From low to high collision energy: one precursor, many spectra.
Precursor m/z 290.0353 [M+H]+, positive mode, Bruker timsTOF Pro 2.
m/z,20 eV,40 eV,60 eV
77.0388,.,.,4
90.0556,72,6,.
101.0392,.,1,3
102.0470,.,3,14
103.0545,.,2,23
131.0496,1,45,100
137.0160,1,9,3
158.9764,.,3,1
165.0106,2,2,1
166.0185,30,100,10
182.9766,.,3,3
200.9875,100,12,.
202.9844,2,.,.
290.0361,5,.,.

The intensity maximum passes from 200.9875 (C9H7Cl2O+) at low energy to 131.0496 (C9H7O+) at high energy.
- Peak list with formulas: 200.9875 C9H7Cl2O+, 131.0496 C9H7O+, 90.0556 C3H8NO2+
- What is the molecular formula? C12H13Cl2NO3
- Canonical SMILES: CN(CC(=O)O)C1c2cc(Cl)cc(Cl)c2CC1O
- Title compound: 2-[(4,6-dichloro-2-hydroxy-2,3-dihydro-1H-inden-1-yl)(methyl)amino]acetic acid
